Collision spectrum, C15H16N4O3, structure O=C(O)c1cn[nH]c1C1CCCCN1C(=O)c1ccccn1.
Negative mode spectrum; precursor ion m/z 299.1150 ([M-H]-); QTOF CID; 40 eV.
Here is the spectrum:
80.0369, 15%; 93.0701, 4%; 106.0529, 5%; 107.0615, 8% [C6H7N2-]; 117.0457, 49% [C7H5N2-]; 119.0628, 4% [C7H7N2-]; 121.0401, 90% [C6H5N2O-]; 121.0775, 14% [C7H9N2-]; 131.0618, 8% [C8H7N2-]; 133.0770, 100% [C8H9N2-]; 145.0402, 4% [C8H5N2O-]; 176.0825, 6% [C9H10N3O-]
Ion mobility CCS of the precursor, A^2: 177.2
